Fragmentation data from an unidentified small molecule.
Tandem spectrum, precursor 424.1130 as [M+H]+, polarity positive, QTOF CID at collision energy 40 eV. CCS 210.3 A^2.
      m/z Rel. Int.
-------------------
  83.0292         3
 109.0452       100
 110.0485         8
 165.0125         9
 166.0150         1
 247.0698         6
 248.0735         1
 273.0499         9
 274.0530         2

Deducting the [M+H]+ adduct from the precursor gives 424.1130 - 1.0073 = 423.1057 Da.
Of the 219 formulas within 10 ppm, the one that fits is C22H18FN3O3S (+1.0 ppm, RDBE 15).
Identify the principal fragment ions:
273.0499 C14H10FN2OS+, loss of C8H9NO2
247.0698 C13H12FN2S+, loss of C9H7NO3
109.0452 C7H6F+, loss of C15H13N3O3S; fluorobenzyl
Fragment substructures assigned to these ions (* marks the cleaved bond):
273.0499 *C(=O)c1cc2c(C)nn(Cc3ccc(F)cc3)c2s1
247.0698 *c1cc2c(C)nn(Cc3ccc(F)cc3)c2s1
109.0452 *Cc1ccc(F)cc1
Formula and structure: C22H18FN3O3S; Cc1nn(Cc2ccc(F)cc2)c2sc(C(=O)NC(C(=O)O)c3ccccc3)cc12
